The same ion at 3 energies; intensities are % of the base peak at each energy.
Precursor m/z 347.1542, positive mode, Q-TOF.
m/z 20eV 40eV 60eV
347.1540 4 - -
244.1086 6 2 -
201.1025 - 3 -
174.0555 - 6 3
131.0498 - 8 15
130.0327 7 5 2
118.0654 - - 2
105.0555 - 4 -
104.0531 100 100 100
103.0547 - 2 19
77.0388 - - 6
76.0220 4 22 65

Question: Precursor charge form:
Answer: [M+H]+
Question: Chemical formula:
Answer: C17H22N4O2S
Question: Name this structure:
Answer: N-{2-[4-(3-ethyl-1,2,4-oxadiazol-5-yl)phenyl]ethyl}thiomorpholine-4-carboxamide
Question: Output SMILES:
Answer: CCc1noc(-c2ccc(CCNC(=O)N3CCSCC3)cc2)n1
